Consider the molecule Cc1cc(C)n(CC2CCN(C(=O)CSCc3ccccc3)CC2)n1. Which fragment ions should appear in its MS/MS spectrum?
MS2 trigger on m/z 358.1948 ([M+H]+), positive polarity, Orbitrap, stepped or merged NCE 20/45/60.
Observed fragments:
#1 {65.039, 3} (C5H5+)
#2 {91.054, 100} (C7H7+)
#3 {98.097, 55} (C6H12N+)
#4 {194.165, 6} (C11H20N3+)
#5 {262.126, 5} (C15H20NOS+)
#6 {358.194, 86} (C20H28N3OS+)
